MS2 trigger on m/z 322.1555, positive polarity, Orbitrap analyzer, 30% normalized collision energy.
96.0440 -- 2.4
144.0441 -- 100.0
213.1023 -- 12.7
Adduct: [M+H]+
Candidate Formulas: C10H21FN7O2P (+1.2 ppm), C19H19N3O2 (+1.5 ppm), C11H20F5N3O2 (+2.0 ppm), C9H17F2N9O2 (+2.8 ppm), C11H23N5O4S (+3.6 ppm); 19 CHNOPSFCl formulas within 5 ppm
Formula: C19H19N3O2
Groups: amide; benzene ring; pyridine; indole; pyrrolidine
Smiles: c1cc(C)cnc1OC1CCN(C(=O)c2ccc3cc[nH]c3c2)C1
